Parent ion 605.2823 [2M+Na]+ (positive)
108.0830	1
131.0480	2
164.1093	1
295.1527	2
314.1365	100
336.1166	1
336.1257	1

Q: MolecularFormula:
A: C16H21NO4
Q: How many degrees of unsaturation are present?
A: 7
Q: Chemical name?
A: 3-methyl-1-[2-(3-methylphenoxy)propanoyl]pyrrolidine-3-carboxylic acid
Q: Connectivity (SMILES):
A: Cc1cccc(OC(C)C(=O)N2CCC(C)(C(=O)O)C2)c1
Q: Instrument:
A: Bruker timsTOF Pro 2
Q: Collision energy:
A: 20/40/60 eV combined
Q: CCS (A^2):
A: 235.6
